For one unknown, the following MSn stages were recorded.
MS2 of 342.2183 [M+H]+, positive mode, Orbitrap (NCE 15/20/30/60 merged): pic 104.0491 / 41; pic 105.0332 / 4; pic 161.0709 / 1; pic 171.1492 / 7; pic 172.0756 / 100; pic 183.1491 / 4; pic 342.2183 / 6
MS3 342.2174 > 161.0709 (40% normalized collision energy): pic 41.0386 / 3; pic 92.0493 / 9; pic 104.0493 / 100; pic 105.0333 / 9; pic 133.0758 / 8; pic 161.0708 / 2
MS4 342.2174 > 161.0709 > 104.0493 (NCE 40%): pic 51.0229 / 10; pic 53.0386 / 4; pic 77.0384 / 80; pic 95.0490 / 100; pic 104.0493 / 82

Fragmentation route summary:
C20H28N3O2+ -(C11H19NO)-> C9H9N2O+ -(C2H3NO)-> C7H6N+
1. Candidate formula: C20H27N3O2
2. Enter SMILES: c1cccc(-c2nc(C)c(CN3CCN(CC4CCCO4)CC3)o2)c1
